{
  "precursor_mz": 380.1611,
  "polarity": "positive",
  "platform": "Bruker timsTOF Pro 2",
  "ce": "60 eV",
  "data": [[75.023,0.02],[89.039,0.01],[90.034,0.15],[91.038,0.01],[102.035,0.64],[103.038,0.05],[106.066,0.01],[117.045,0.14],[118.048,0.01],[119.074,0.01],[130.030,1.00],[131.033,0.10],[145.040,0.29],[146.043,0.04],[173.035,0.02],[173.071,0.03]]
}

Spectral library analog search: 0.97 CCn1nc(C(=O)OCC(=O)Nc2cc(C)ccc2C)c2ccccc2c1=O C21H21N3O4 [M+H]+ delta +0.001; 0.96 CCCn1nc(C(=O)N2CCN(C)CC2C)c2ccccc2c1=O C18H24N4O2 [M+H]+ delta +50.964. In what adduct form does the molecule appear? [M+H]+. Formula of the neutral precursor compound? C21H21N3O4. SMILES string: c1ccc2c(=O)n(CC)nc(C(=O)OCC(=O)Nc3ccccc3CC)c2c1. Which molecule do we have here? [(2-ethylphenyl)carbamoyl]methyl 3-ethyl-4-oxo-3,4-dihydrophthalazine-1-carboxylate.
